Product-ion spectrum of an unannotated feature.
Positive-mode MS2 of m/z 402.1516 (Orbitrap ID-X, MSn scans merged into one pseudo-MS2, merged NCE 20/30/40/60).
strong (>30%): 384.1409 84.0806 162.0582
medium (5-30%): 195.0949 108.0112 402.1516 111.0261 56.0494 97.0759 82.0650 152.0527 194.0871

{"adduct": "[M+H]+", "formula": "C17H27N3O4S2", "smiles": "CS(=O)(=O)N1CCC(C(=O)N2CCN(CC(O)c3cccs3)CC2)CC1"}
